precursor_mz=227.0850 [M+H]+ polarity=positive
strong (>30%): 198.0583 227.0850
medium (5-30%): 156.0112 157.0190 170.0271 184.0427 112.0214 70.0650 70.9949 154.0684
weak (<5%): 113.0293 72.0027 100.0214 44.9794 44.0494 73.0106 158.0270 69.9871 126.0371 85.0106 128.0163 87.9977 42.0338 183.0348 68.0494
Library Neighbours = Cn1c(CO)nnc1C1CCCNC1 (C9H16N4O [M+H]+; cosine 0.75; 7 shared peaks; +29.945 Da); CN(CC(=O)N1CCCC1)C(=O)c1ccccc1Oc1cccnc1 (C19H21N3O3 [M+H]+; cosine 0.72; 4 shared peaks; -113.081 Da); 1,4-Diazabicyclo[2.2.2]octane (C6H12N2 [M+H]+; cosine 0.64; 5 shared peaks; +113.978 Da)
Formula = C10H14N2O2S
Fragments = 198.0583 C9H12NO2S+, 157.0190 C6H7NO2S+, 156.0112 C6H6NO2S+
Rdbe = 5
Smiles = Cc1nc(C2CCCNC2)sc1C(=O)O
Instrument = Orbitrap ID-X, MSn scans merged into one pseudo-MS2
Collision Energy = stepped or merged NCE 20/30/40/60
